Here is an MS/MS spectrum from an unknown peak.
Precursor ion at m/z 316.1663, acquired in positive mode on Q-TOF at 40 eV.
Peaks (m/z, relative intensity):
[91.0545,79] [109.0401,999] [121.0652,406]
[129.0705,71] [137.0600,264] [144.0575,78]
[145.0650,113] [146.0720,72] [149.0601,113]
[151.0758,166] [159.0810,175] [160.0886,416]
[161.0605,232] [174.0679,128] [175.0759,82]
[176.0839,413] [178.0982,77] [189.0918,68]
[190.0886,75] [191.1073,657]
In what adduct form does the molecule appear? [M+H]+. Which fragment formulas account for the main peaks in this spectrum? 191.1073 C12H15O2+; 160.0886 C9H10N3+; 109.0401 C5H5N2O+. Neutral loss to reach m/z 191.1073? C5H7N3O. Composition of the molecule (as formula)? C17H21N3O3. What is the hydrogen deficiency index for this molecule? 9. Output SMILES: COc1ccc(C2CCCN2c2nc(C3CC3)no2)c(OC)c1.
